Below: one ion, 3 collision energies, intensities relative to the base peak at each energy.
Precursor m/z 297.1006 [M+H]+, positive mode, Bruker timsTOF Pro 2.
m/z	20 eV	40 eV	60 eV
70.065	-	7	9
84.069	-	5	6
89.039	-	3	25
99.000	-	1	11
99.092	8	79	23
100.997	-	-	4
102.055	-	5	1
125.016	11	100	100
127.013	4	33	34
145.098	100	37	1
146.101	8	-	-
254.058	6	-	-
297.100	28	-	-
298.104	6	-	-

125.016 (C7H6Cl+) becomes the base peak at high energy, while 145.098 (C6H13N2O2+) holds that role at low energy.
Question: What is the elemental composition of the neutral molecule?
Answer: C14H17ClN2O3
Question: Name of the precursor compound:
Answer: 2-{4-[2-(2-chlorophenyl)acetyl]piperazin-1-yl}acetic acid
Question: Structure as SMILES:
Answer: O=C(O)CN1CCN(C(=O)Cc2ccccc2Cl)CC1
